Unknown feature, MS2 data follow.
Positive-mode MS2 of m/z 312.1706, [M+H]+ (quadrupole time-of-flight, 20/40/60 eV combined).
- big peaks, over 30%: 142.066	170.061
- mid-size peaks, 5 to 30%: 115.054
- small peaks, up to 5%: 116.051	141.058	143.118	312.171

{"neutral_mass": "311.1634", "formula": "C18H21N3O2", "smiles": "CC1CCC(C(N)=O)CN1C(=O)Cc1cccc2cccnc12", "name": "6-methyl-1-[2-(quinolin-8-yl)acetyl]piperidine-3-carboxamide"}
